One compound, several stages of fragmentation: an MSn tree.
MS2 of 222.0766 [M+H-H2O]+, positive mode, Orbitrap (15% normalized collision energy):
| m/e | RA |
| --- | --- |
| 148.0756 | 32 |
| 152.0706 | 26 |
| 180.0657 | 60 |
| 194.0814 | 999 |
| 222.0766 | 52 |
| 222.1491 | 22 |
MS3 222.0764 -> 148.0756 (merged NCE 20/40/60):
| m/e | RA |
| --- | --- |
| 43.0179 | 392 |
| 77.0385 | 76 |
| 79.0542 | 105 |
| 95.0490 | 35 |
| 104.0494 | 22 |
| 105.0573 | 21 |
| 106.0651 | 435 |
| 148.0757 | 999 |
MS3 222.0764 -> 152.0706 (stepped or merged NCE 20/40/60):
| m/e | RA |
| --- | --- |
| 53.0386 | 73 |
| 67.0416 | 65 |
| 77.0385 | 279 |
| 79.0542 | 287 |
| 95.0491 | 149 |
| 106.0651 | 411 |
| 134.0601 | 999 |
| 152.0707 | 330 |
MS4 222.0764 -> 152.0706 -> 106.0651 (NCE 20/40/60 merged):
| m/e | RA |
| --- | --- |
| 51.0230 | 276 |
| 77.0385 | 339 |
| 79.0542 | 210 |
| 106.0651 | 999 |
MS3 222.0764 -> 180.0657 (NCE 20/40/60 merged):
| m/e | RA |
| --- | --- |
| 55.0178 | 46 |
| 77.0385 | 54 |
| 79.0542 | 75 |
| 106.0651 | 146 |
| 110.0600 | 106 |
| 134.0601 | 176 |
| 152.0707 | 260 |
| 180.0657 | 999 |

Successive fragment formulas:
C11H12NO4+ -(C2H2O3)-> C9H10NO+
C11H12NO4+ -(C3H2O2)-> C8H10NO2+ -(CH2O2)-> C7H8N+
C11H12NO4+ -(C2H2O)-> C9H10NO3+
Q: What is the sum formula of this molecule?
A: C11H13NO5
Q: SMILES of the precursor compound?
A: CC(=O)c1[nH]cc(CCC(=O)O)c1CC(=O)O
